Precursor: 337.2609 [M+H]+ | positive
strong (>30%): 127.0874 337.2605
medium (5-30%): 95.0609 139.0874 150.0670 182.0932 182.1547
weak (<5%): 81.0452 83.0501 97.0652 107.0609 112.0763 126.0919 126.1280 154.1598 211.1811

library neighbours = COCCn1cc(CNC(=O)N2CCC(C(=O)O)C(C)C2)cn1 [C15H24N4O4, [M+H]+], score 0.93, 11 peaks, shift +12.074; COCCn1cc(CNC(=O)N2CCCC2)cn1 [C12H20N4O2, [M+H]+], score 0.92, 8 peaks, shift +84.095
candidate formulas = C11H32N10S (+1.2 ppm), C17H37ClN2O2 (-2.2 ppm), C18H32N4O2 (+3.3 ppm), C17H36O6 (+7.2 ppm), C13H30F2N8 (-7.5 ppm); 11 CHNOPSFCl formulas within 10 ppm
formula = C18H32N4O2
smiles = COCCn1cc(CNC(=O)N2CCC(C)(C)CC(C)(C)C2)cn1
instrument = Bruker timsTOF Pro 2
collision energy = stepped 20/40/60 eV
ccs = 190.4
